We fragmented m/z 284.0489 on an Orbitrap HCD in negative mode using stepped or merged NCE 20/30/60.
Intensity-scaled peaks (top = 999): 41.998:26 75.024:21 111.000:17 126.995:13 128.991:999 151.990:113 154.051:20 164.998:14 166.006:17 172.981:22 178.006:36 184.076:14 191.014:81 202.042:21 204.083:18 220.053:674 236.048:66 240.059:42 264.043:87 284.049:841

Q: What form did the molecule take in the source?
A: [M-H]-
Q: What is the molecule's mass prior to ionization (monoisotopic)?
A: 285.0568
Q: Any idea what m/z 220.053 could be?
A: C12H11ClNO-
Q: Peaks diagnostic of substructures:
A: 41.998 = cyanate
Q: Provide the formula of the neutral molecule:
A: C13H13ClFNO3
Q: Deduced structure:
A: O=C(NC1(C(=O)O)CCCC1)c1cc(Cl)ccc1F
